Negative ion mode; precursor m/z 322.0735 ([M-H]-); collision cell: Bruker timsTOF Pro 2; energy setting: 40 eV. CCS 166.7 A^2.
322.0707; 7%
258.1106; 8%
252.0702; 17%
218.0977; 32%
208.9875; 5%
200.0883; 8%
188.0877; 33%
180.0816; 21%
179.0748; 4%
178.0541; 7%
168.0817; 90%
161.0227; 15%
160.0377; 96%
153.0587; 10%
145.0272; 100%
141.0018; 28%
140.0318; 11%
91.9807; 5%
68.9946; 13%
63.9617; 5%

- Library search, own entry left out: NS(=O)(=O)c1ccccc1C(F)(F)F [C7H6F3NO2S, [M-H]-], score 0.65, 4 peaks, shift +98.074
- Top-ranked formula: C13H16F3NO3S
- Suggested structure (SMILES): O=S(=O)(NCC1CCOCC1)c1ccccc1C(F)(F)F
